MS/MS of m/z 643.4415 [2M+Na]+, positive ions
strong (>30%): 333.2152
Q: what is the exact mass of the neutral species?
310.2256
Q: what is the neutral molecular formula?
C17H30N2O3
Assign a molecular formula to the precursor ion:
C34H60N4NaO6+
What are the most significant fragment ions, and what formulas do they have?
333.2152 C17H30N2NaO3+
Instrument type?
Bruker timsTOF Pro 2
CE:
20/40/60 eV combined
Collision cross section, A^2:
264.6
